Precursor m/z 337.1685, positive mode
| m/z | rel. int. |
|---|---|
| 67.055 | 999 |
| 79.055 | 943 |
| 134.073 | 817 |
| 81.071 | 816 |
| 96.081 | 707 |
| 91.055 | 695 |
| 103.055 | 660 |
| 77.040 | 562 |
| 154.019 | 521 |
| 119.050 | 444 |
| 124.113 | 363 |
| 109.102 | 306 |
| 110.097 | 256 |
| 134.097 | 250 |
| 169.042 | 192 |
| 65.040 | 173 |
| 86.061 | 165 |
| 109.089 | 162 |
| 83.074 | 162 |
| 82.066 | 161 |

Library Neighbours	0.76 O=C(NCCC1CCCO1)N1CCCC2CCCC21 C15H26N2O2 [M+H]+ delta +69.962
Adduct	[M+H]+
Candidate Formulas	C15H26ClFN2O3 (-1.1 ppm), C18H25ClN2O2 (+2.3 ppm), C14H23F3N4S (+5.0 ppm), C11H21F5N4O2 (+8.2 ppm), C11H24N6O4S (+9.7 ppm); 45 CHNOPSFCl formulas within 10 ppm
Formula	C18H25ClN2O2
Smiles	COc1cc(CCNC(=O)N2CCCC3(CCC3)C2)ccc1Cl
Name	N-[2-(4-chloro-3-methoxyphenyl)ethyl]-6-azaspiro[3.5]nonane-6-carboxamide
Instrument	Bruker timsTOF Pro 2
Collision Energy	60 eV
Ccs	178.1
